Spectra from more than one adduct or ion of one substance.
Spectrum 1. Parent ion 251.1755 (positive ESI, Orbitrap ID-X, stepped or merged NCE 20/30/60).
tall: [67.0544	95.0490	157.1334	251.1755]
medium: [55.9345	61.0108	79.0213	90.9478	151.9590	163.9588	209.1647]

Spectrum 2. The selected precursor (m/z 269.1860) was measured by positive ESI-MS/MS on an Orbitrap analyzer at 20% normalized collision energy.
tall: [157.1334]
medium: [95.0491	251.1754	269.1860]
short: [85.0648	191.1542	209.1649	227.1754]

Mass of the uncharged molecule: 268.1788 from 251.1755 as [M+H-H2O]+; 268.1787 from 269.1860 as [M+H]+.
1. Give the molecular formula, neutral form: C14H24N2O3
2. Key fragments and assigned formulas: from the [M+H-H2O]+ precursor, 209.1647 C12H21N2O+; 157.1334 C8H17N2O+; 95.0490 C6H7O+; 67.0544 C5H7+
3. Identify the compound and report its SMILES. C1C(CN(C)C(=O)C2(O)CCCC2)CCN1C(C)=O
